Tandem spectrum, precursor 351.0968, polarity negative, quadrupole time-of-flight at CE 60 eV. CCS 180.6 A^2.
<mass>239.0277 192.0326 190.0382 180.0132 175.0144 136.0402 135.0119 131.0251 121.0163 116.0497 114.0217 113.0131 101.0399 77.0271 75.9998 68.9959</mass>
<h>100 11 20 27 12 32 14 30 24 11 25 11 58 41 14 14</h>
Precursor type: [M-H]-. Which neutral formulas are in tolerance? C11H23ClF2N2O4S (+1.6 ppm), C17H15F3N2O3 (+1.7 ppm), C20H14F2N2O2 (+4.9 ppm), C15H12F4N6 (-5.3 ppm), C23H13FN2O (+8.2 ppm); 108 CHNOPSFCl formulas within 10 ppm. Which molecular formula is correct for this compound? C17H15F3N2O3. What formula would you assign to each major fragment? 239.0277 C10H5F2N2O3-, 190.0382 C9H6N2O3-, 136.0402 C7H6NO2-, 131.0251 C7H3N2O-, 121.0163 C6H3NO2-, 101.0399 C8H5-, 77.0271 C5H3N-, 75.9998 C2F2N-. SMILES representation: c1ccccc1CC(NC(=O)c1ccnc(C(=O)OC)c1)C(F)(F)F.
